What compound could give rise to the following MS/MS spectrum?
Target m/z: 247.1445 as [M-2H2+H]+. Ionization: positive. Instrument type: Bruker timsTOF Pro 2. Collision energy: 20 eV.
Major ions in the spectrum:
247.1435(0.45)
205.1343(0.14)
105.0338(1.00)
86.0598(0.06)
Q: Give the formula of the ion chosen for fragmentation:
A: C14H19N2O2+
Q: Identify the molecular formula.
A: C14H22N2O2
Q: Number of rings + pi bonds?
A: 5
Q: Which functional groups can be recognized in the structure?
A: amide, methoxy, secondary amine, benzene ring
Q: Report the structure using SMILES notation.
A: COc1cccc(C(C)NCC(=O)NC(C)C)c1
